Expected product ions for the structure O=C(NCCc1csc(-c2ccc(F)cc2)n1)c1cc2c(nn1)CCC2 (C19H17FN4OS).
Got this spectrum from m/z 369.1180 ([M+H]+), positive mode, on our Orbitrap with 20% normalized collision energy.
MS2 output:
369.118 | 999 <C19H18FN4OS+>
351.108 | 39 <C19H16FN4S+>
206.044 | 477 <C11H9FNS+>
164.082 | 152 <C8H10N3O+>
41.012 | 22
